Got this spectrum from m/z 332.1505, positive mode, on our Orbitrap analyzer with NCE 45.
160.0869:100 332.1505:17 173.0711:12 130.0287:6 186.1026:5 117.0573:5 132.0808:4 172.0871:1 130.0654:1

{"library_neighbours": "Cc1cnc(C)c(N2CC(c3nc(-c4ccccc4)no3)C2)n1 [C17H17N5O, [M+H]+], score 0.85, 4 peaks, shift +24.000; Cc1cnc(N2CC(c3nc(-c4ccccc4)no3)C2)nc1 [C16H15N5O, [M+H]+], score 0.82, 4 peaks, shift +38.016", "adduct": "[M+H]+", "candidate_formulas": "C19H17N5O (-0.3 ppm), C11H27ClN3O4P (+1.4 ppm), C10H26ClN5O3S (-3.8 ppm); 22 CHNOPSFCl formulas within 5 ppm", "formula": "C19H17N5O", "rdbe": "14", "smiles": "Cc1cc(-c2ccncc2)nn1CCNC(=O)c1cccc(C#N)c1"}
